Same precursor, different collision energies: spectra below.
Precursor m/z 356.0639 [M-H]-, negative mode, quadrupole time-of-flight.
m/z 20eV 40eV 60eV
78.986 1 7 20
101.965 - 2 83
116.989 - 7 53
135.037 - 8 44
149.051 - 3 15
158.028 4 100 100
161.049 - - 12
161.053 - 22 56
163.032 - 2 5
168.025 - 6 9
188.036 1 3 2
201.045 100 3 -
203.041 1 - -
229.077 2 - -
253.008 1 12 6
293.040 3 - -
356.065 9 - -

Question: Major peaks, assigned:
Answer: 201.045 C6H9N4O2S-; 116.989 CHN4OS-; 101.965 C2NO2S-; 78.986 CH3O2S-
Question: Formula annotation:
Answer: C13H13F2N5O3S
Question: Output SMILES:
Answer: c1c(F)ccc(NC(=O)CS(=O)(=O)Cc2nnnn2C2CC2)c1F
